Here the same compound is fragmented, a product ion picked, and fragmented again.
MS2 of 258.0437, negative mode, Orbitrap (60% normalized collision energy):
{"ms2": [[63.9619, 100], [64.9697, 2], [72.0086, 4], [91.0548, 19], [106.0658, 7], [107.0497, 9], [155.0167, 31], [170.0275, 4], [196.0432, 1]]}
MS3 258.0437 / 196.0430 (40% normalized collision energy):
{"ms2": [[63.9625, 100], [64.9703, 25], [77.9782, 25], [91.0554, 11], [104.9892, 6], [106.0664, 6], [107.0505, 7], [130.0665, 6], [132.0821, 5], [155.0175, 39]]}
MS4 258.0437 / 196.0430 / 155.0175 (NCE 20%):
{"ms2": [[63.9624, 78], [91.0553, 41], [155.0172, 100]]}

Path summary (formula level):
C10H12NO5S-, minus CH2O3 gives C9H10NO2S-, minus C2H3N gives C7H7O2S-
- Precursor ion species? [M-H]-
- What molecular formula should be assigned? C10H13NO5S
- Structure, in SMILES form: Cc1cccc(S(=O)(=O)NC(CO)C(=O)O)c1
